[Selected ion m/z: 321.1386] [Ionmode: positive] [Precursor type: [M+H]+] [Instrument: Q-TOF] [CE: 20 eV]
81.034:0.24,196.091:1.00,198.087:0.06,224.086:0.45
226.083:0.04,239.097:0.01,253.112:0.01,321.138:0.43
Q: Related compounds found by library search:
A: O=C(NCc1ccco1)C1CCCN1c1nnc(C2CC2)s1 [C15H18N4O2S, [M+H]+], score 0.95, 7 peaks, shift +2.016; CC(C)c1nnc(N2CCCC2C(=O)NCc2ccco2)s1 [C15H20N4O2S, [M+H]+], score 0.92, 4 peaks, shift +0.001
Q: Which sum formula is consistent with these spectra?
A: C15H20N4O2S
Q: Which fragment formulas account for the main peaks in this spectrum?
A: 224.086 C10H14N3OS+, 196.091 C9H14N3S+, 81.034 C5H5O+
Q: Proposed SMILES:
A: CCCc1nnc(N2CCCC2C(=O)NCc2ccco2)s1
Q: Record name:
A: N-[(furan-2-yl)methyl]-1-(5-propyl-1,3,4-thiadiazol-2-yl)pyrrolidine-2-carboxamide
